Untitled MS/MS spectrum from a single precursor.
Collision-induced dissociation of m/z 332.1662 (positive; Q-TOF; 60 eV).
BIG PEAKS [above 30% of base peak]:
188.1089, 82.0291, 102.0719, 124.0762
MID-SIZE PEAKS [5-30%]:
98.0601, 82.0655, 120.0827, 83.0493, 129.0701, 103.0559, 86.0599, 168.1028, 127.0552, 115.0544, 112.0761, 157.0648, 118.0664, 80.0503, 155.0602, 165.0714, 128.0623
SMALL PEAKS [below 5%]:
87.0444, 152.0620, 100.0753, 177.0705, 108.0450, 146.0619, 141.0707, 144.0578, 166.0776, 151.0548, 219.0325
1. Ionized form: [M+H]+
2. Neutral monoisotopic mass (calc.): 331.1584
3. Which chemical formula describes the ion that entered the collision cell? C19H23FNO3+
4. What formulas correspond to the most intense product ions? 188.1089 C9H15FNO2+, 124.0762 C7H10NO+, 120.0827 C5H11FNO+, 102.0719 C5H9FN+, 98.0601 C5H8NO+, 83.0493 C5H7O+, 82.0655 C5H8N+, 82.0291 C4H4NO+
5. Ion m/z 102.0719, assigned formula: C5H9FN+
6. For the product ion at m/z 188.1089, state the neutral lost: C10H8O
7. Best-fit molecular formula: C19H22FNO3
8. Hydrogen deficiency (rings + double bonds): 9
9. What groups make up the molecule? amide; alcohol; benzene ring; pyrrolidine
10. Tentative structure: O=C(CCCOc1cccc2ccccc12)N1CC(F)CC1CO
11. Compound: 1-[4-fluoro-2-(hydroxymethyl)pyrrolidin-1-yl]-4-(naphthalen-1-yloxy)butan-1-one
